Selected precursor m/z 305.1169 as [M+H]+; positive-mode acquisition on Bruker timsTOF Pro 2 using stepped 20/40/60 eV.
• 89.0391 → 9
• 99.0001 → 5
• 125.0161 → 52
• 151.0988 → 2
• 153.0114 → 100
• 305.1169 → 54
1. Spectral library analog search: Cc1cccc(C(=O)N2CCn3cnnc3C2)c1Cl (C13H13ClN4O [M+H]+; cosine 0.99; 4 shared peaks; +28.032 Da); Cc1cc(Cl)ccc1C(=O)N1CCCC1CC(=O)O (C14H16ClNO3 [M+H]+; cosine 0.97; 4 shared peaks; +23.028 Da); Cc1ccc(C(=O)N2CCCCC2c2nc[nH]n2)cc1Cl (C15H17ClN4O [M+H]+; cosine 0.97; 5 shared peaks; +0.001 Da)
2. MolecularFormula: C15H17ClN4O
3. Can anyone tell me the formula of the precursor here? C15H18ClN4O+
4. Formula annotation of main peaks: 153.0114 C8H6ClO+, 125.0161 C7H6Cl+, 89.0391 C7H5+
5. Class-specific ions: 125.0161 = chlorobenzyl
6. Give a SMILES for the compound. Cc1nc(C2CCN(C(=O)c3ccc(Cl)c(C)c3)C2)n[nH]1
7. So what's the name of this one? 3-[1-(4-chloro-3-methylbenzoyl)pyrrolidin-3-yl]-5-methyl-1H-1,2,4-triazole
